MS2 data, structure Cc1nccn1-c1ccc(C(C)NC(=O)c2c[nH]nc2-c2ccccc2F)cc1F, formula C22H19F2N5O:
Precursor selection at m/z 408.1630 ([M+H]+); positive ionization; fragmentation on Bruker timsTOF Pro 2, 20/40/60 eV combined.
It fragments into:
- 5-30%: 136.0563; 162.0718; 176.0756; 203.0987
- >30%: 204.0948; 408.1639
